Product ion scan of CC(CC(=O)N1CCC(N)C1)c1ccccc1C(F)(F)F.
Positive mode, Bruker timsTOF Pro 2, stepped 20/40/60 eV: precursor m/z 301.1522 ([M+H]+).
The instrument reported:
87.092 9 C4H11N2+; 133.046 33; 147.062 8; 153.052 25; 159.043 19 C8H6F3+; 171.093 7; 173.058 12 C9H8F3+; 213.103 14 C13H13N2O+; 241.134 7 C15H17N2O+; 261.141 6 C15H18FN2O+; 281.147 100 C15H19F2N2O+; 301.153 29 C15H20F3N2O+
